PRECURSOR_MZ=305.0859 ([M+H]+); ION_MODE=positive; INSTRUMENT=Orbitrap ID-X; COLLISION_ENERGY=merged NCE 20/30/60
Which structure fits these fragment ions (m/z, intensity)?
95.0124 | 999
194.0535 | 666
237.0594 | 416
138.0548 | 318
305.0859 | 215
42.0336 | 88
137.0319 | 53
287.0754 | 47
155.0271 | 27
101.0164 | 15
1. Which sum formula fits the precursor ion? C11H12F3N4O3+
2. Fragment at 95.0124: C5H3O2+
3. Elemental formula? C11H11F3N4O3
4. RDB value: 7
5. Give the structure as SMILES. Cn1c(C(F)(F)F)nn(CCNC(=O)c2ccco2)c1=O
